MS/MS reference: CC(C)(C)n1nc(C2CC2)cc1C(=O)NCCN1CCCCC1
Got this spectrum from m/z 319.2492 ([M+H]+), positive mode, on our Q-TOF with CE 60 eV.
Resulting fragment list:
Mass,int,Ion
77.0385,17,
79.0541,2,C6H7+
106.0404,14,
112.1125,7,C7H14N+
134.0718,100,C7H8N3+
135.0557,46,C7H7N2O+
178.0982,18,C9H12N3O+
CCS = 188.1
